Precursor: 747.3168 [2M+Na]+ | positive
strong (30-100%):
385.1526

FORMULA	C22H22N2O3
FRAGMENTS	385.1526 C22H22N2NaO3+
INSTRUMENT	Bruker timsTOF Pro 2
COLLISION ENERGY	20 eV
CCS	271.2
